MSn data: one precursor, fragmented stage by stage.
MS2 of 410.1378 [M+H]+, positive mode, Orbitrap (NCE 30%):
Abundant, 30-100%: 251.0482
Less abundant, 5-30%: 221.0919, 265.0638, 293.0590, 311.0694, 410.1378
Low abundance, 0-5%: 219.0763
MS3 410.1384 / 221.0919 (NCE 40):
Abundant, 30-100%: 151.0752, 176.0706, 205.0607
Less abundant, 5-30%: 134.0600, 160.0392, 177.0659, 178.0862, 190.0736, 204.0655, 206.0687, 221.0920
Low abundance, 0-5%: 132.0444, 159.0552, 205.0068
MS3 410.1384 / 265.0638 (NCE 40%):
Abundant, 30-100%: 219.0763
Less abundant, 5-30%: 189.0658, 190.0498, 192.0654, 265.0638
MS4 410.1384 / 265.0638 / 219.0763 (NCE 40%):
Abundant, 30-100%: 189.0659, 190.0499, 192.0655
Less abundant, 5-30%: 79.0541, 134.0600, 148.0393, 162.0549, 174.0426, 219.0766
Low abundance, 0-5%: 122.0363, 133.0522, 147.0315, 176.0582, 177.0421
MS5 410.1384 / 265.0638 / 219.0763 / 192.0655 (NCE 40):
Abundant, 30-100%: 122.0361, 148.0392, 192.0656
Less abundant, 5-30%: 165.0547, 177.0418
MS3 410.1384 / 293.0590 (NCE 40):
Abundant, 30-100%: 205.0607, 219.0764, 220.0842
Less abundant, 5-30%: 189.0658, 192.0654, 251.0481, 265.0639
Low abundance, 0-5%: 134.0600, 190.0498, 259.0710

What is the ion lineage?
C18H24N3O6S+, minus C7H11NO3S gives C11H13N2O3+
C18H24N3O6S+, minus C6H11NO3 gives C12H13N2O3S+, minus CH2S gives C11H11N2O3+, minus CHN gives C10H10NO3+
C18H24N3O6S+, minus C5H11NO2 gives C13H13N2O4S+
FORMULA: C18H23N3O6S
SMILES: COc1cc2[nH]c(CSCC(=O)NC(C(=O)O)C(C)C)nc(=O)c2cc1OC
